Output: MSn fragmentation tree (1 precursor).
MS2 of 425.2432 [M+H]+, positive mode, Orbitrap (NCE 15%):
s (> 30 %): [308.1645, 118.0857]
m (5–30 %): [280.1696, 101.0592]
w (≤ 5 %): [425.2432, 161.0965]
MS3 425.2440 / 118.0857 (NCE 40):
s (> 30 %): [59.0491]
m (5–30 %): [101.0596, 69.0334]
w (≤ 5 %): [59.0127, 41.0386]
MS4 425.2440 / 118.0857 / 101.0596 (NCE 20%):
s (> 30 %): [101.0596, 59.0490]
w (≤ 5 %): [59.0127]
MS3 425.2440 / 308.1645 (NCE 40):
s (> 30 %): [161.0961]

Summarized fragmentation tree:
C25H33N2O4+, minus C20H21NO2 gives C5H12NO2+, minus H3N gives C5H9O2+
C25H33N2O4+, minus C5H11NO2 gives C20H22NO2+
Proposed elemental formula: C25H32N2O4. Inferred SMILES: COC(=O)CCCNC(=O)C(Cc1ccccc1)NC(=O)c1ccc(C(C)(C)C)cc1.
